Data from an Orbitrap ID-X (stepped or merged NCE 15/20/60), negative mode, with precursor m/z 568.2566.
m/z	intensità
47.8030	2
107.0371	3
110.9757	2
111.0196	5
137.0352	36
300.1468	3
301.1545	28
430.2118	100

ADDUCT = [M-H]-
FORMULA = C32H35N5O5
SMILES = COc1ccc(C2(CNC(=O)C(Cc3c[nH]c4ccccc34)NC(=O)Nc3ccc([N+](=O)[O-])cc3)CCCCC2)cc1
NAME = ML-18
